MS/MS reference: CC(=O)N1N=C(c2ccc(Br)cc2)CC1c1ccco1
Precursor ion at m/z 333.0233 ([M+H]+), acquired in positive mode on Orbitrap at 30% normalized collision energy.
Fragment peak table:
144.0682  2; 222.9865  100; 273.9863  5; 291.0129  8
